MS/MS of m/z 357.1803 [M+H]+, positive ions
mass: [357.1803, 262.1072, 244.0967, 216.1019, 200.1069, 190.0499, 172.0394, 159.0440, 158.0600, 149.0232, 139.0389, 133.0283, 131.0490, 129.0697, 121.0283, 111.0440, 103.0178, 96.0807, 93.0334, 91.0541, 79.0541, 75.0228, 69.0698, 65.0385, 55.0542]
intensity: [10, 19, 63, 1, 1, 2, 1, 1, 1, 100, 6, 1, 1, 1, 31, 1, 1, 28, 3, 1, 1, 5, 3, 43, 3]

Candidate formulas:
C18H26F2N2OS (-1.0 ppm), C14H25N6O3P (+1.3 ppm), C20H24N2O4 (-1.6 ppm), C13H30ClN4O3P (-3.9 ppm), C13H21F5N6 (-4.9 ppm); 28 CHNOPSFCl formulas within 5 ppm
Empirical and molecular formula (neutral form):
C20H24N2O4
Give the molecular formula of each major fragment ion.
244.0967 C14H14NO3+, 121.0283 C7H5O2+, 96.0807 C6H10N+, 75.0228 C6H3+, 65.0385 C5H5+
The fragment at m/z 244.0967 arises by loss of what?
C6H11NO
Classification:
Benzene and substituted derivatives / Benzoic acids and derivatives
Deduced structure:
C1CCCCC(=O)N1C(=O)c1cccc(C(=O)N2CCCCCC2=O)c1
Instrument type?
Orbitrap ID-X, MSn scans merged into one pseudo-MS2
Which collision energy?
merged NCE 15/20/40/60
